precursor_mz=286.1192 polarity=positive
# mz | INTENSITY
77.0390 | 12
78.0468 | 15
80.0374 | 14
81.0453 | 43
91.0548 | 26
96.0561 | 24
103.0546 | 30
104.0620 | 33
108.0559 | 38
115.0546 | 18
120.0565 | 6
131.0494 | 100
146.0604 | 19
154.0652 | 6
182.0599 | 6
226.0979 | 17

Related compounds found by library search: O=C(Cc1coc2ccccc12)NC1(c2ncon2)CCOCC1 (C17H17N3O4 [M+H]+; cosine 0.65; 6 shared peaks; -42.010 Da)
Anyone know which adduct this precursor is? [M+H]+
Empirical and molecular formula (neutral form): C15H15N3O3
Which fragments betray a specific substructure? 91.0548 = benzyl/tropylium
Substructure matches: carboxylic acid; methoxy; benzene ring; pyrimidine
What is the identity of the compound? 4-(5-methoxy-1,2,3,4-tetrahydroisoquinolin-2-yl)pyrimidine-5-carboxylic acid
Deduced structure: COc1cccc2c1CCN(c1ncncc1C(=O)O)C2
MS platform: Bruker timsTOF Pro 2
Which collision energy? 60 eV
CCS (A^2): 169.2
